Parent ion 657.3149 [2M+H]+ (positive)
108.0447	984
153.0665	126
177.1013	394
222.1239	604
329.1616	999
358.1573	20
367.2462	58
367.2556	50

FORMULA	C17H20N4O3
SMILES	CNC(=O)c1cc(OC2CCN(C(=O)c3cc[nH]c3C)C2)ccn1
INSTRUMENT	Bruker timsTOF Pro 2
COLLISION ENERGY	40 eV
CCS	255.5
